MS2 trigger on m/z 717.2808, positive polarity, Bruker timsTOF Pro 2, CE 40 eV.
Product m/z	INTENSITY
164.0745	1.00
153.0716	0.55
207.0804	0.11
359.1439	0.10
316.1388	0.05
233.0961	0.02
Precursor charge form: [2M+H]+. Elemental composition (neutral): C16H23FN2O4S. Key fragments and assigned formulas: 164.0745 C6H14NO2S+. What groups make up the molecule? sulfone, methoxy, urea, benzene ring, aryl fluoride. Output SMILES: COc1cccc(F)c1C(C)NC(=O)NC1CCC(C)S(=O)(=O)C1.
